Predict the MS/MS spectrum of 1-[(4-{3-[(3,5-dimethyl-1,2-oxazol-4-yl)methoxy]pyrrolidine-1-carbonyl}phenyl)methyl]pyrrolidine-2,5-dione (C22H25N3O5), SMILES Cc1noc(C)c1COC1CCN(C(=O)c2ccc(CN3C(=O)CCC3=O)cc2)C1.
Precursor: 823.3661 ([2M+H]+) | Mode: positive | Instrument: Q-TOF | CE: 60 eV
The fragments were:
303.1339 (100, C16H19N2O4+), 110.0607 (33, C6H8NO+), 216.0655 (5, C12H10NO3+), 68.0500 (4, C4H6N+)
CCS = 273.0
